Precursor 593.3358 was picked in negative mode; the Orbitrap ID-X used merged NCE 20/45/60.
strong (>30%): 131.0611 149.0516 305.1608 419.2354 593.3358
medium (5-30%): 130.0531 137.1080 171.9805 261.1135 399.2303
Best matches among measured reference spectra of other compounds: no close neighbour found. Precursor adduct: [M-H]-. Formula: C31H43FN8O3. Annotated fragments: 419.2354 C24H28FN6-, 399.2303 C24H27N6-, 261.1135 C16H13N4-, 137.1080 C8H13N2-, 131.0611 C8H7N2-. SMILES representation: NCCOCCOCCNC(=O)Cc1ccc(Nc2nc(NCc3ccc(F)cc3)nc(NCC3CCCCC3)n2)cc1. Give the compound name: AP-III-a4.
